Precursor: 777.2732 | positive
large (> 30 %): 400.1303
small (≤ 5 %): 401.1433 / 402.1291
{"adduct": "[2M+Na]+", "formula": "C18H23N3O4S", "instrument": "Bruker timsTOF Pro 2", "collision_energy": "40 eV", "ccs": "272.3"}
